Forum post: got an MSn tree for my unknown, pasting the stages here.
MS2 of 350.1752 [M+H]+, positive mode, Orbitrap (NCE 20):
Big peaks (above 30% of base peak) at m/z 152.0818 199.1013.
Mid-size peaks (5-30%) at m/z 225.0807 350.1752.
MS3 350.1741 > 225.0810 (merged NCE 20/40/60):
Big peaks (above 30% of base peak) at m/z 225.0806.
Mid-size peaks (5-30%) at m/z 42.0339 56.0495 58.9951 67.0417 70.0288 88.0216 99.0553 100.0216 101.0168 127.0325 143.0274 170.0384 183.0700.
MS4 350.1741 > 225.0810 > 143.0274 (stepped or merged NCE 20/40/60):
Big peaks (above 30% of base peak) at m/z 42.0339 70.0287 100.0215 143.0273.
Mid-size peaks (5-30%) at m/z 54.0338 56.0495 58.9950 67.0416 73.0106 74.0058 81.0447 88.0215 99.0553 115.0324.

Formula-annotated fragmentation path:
C15H24N7OS+ -(C6H11N3)-> C9H13N4OS+
What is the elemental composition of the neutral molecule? C15H23N7OS
Structural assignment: N1(C(=O)Nc2cn(C)nc2CC)CCN(c2nc(CC)ns2)CC1
